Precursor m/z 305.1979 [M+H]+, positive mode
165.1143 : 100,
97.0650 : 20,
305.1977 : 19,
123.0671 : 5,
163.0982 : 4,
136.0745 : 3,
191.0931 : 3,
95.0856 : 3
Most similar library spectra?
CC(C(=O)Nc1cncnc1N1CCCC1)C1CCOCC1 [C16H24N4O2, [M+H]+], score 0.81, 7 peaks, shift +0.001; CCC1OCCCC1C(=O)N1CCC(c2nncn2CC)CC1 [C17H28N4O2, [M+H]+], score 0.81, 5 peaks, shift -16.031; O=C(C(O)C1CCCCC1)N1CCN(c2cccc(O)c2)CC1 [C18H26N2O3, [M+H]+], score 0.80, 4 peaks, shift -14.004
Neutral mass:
304.1899
Which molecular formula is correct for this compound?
C16H24N4O2
Elucidated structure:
N(C(=O)CCC1CCCOC1)c1cncnc1N1CCCC1
Identified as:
3-(oxan-3-yl)-N-[4-(pyrrolidin-1-yl)pyrimidin-5-yl]propanamide
MS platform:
Bruker timsTOF Pro 2
Collision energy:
40 eV
CCS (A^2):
173.7
